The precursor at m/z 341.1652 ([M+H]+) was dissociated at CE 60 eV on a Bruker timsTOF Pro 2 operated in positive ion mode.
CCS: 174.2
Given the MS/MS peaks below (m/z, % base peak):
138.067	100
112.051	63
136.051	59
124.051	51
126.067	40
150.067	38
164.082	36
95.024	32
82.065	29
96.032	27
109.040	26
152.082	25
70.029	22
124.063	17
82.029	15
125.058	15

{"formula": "C15H24N4O3S", "smiles": "C=C(C)CS(=O)(=O)N1CCCN(c2nccc(OCC)n2)CC1"}
